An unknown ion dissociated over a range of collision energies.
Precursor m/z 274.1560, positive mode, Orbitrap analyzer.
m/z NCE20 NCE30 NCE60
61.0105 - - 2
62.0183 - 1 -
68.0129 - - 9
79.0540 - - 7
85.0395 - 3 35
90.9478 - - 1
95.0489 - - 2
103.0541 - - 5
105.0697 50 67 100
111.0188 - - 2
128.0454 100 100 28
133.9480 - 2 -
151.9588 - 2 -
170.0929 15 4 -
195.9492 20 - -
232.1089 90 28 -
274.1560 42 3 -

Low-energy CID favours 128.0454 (C4H6N3O2+), whereas high-energy CID favours 105.0697 (C8H9+).
Q: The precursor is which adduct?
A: [M+H]+
Q: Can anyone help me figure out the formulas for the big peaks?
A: 232.1089 C12H14N3O2+, 170.0929 C7H12N3O2+, 128.0454 C4H6N3O2+, 105.0697 C8H9+, 85.0395 C3H5N2O+
Q: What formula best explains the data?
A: C15H19N3O2
Q: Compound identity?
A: Mavacamten
Q: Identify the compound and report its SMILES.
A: CC(Nc1cc(=O)n(C(C)C)c(=O)[nH]1)c1ccccc1
